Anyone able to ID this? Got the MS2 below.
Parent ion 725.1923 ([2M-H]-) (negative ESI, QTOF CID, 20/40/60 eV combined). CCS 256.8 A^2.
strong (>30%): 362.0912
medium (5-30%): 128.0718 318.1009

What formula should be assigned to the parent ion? C34H35Cl2N6O8-
Which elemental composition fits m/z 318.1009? C16H17ClN3O2-
What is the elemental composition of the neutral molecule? C17H18ClN3O4
Suggested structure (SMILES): O=C(O)C1CCCN(C(=O)CCc2nc(-c3ccc(Cl)cc3)no2)C1
